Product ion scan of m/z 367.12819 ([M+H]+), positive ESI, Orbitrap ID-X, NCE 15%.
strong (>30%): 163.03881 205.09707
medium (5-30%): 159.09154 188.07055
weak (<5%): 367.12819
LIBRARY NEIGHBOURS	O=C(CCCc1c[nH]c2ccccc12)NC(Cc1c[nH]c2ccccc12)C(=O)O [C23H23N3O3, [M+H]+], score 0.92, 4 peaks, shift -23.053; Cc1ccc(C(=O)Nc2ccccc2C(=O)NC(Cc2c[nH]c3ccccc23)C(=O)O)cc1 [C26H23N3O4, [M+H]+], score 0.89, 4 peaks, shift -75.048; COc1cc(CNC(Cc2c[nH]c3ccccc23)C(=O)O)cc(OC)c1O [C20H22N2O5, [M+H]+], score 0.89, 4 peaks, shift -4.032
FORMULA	C20H18N2O5
DIAGNOSTIC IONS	163.03881 = caffeoyl acylium; 159.09154 = tryptophan immonium
CLASS	Organic acids and derivatives > Carboxylic acids and derivatives
NAME	N-Caffeoyltryptophan
SMILES	O=C(C=Cc1ccc(O)c(O)c1)NC(Cc1c[nH]c2ccccc12)C(=O)O
REPORTED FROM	Coffea canephora
